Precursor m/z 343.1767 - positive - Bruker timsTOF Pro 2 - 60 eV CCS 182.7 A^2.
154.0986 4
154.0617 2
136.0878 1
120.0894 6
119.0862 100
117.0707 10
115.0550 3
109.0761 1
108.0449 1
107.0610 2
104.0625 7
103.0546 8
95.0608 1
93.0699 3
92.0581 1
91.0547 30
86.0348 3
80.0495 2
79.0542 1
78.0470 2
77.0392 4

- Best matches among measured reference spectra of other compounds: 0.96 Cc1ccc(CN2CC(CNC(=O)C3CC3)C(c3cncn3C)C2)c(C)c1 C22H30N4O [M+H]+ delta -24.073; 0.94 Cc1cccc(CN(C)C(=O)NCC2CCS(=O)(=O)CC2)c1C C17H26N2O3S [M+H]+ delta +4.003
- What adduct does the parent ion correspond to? [M+H]+
- Formula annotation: C18H22N4O3
- Which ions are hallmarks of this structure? 91.0547 = benzyl/tropylium, 77.0392 = phenyl
- Best-matching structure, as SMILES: Cc1ccc(C)c(CC(=O)N2CC3COCC3(c3nnc(N)o3)C2)c1
